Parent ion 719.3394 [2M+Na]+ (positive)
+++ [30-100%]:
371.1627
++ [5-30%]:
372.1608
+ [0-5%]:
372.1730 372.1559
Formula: C18H22F2N4O
Precursor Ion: C36H44F4N8NaO2+
Instrument: Bruker timsTOF Pro 2
Collision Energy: 40 eV
Ccs: 249.1
